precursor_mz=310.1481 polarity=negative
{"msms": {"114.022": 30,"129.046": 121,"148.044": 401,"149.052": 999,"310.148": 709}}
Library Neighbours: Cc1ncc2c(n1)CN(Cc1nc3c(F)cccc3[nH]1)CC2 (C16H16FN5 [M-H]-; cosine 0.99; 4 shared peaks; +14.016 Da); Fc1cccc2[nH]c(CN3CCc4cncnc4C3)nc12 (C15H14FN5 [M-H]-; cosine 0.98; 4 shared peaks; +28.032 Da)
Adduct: [M-H]-
Formula: C17H18FN5
Smiles: CCc1ncc2c(n1)CN(Cc1nc3c(F)cccc3[nH]1)CC2
Instrument: Bruker timsTOF Pro 2
Collision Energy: 20/40/60 eV combined
Ccs: 179.0
